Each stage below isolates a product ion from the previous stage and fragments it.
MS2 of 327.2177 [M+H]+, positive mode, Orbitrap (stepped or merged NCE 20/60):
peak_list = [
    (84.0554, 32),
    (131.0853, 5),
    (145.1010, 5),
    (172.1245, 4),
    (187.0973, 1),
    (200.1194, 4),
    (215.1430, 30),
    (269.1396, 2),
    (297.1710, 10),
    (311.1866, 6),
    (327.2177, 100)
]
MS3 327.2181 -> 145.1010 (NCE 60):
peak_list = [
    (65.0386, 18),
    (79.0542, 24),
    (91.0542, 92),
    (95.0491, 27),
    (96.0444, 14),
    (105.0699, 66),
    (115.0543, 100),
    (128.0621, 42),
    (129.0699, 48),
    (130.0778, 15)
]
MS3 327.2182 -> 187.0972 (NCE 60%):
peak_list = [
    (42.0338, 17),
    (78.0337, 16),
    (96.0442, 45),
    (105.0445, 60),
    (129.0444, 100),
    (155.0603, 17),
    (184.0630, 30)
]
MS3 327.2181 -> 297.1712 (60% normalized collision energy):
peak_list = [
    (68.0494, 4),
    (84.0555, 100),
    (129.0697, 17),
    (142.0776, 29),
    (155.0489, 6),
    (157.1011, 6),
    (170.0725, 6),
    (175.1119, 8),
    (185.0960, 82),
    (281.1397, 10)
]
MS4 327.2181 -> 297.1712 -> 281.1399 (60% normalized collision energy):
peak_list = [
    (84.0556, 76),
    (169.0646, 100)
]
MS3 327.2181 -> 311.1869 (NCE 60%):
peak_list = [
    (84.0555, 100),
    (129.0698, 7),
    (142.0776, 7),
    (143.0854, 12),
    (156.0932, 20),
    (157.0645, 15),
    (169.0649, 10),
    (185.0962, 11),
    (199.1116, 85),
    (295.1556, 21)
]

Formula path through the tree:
C19H27N4O+ -(C8H14N4O)-> C11H13+
C19H27N4O+ -(C9H16O)-> C10H11N4+
C19H27N4O+ -(C2H6)-> C17H21N4O+ -(CH4)-> C16H17N4O+
C19H27N4O+ -(CH4)-> C18H23N4O+
What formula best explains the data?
C19H26N4O
Canonical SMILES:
Cn1nncc1CNC(=O)c1ccc2c(c1)C(C)(C)CCC2(C)C
